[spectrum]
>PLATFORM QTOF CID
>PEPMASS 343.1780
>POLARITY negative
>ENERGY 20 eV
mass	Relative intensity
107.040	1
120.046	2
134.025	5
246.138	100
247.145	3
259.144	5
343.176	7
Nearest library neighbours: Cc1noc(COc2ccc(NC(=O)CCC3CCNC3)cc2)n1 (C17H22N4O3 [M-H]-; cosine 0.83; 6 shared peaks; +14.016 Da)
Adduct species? [M-H]-
Molecular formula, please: C18H24N4O3
Peak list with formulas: 259.144 C15H19N2O2-, 247.145 C14H19N2O2-, 246.138 C14H18N2O2-, 134.025 C7H4NO2-
Give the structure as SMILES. Cc1noc(COc2ccc(NC(=O)CCC3CCNCC3)cc2)n1
